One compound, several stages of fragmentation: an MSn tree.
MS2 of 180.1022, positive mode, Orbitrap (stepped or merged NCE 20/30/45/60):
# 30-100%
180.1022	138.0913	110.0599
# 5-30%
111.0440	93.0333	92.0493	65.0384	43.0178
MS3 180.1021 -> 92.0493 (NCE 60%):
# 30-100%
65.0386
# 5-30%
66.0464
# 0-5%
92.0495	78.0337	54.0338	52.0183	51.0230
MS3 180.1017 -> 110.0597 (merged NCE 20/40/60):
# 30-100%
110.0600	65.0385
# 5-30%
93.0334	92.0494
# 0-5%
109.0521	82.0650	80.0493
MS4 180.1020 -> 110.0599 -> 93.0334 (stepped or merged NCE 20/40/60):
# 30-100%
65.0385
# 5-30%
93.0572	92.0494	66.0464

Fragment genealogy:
C10H14NO2+ -(C4H8O2)-> C6H6N+
C10H14NO2+ -(C4H6O)-> C6H8NO+ -(H3N)-> C6H5O+
ADDUCT: [M+H]+
FORMULA: C10H13NO2
CLASS: Benzenoids > Benzene and substituted derivatives > Anilides
SMILES: CCOc1ccc(NC(C)=O)cc1
NAME: phenacetin
